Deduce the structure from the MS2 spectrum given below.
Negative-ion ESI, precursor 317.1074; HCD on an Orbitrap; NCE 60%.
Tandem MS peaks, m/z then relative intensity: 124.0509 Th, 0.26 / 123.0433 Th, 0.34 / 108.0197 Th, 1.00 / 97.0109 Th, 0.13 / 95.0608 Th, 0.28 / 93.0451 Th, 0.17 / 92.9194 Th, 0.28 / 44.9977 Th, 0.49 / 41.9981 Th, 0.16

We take [M-H]-, so the intact neutral weighs 317.1074 + 1.0073 = 318.1147 Da.
Candidates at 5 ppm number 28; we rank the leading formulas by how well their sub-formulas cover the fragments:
C15H18N4O2S -1.2 ppm, 91%
C12H19FN4O3S -4.8 ppm, 91%
C12H16F2N4O4 +2.2 ppm, 87%
C10H19ClN8S +1.5 ppm, 70%
C9H24Cl2N6S -4.2 ppm, 51%
Fragment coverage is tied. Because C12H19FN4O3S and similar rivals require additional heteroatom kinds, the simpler C15H18N4O2S is chosen (-1.2 ppm; RDBE 9).
Fragment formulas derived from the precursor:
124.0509 C5H6N3O-, loss of C10H11NOS
123.0433 C5H5N3O-, loss of C10H12NOS
108.0197 C4H2N3O-, loss of C11H15NOS
95.0608 C5H7N2-, loss of C10H10N2O2S
93.0451 C5H5N2-, loss of C10H12N2O2S
Formula C15H18N4O2S - structure CC(=O)Nc1cnn(C2CCN(C(=O)c3cc(C)cs3)C2)c1.
